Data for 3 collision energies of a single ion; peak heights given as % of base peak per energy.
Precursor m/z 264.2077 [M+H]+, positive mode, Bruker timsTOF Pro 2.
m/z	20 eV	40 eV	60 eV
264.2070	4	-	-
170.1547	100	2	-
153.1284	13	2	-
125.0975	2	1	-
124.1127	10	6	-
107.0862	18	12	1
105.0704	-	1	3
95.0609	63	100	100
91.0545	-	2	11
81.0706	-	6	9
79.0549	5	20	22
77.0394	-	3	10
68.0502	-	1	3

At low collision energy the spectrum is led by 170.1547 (C10H20NO+); at high energy, 95.0609 (C5H7N2+) takes over.
1. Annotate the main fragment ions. 170.1547 C10H20NO+; 153.1284 C10H17O+; 107.0862 C8H11+; 95.0609 C5H7N2+; 91.0545 C7H7+; 79.0549 C6H7+; 77.0394 C6H5+
2. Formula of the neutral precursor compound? C15H25N3O
3. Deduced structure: CCOC1CC(NCc2c[nH]nc2C)C12CCCC2
